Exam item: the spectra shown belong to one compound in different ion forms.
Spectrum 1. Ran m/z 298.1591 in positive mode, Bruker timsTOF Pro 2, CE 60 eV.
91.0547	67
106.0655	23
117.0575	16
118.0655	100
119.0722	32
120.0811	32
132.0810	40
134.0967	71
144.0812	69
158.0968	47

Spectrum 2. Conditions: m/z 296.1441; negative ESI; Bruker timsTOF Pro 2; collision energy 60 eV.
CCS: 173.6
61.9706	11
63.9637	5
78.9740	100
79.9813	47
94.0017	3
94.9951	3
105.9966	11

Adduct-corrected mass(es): 297.1518 from 298.1591 as [M+H]+, 297.1514 from 296.1441 as [M-H]-.
Best-fit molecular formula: C14H23N3O2S. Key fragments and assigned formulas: from the [M-H]- precursor, 105.9966 C2H4NO2S-; 79.9813 H2NO2S-; 78.9740 HNO2S-; 63.9637 O2S-; 61.9706 NOS-. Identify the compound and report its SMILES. CCC1CN(C)c2ccccc2CN1CCS(N)(=O)=O.
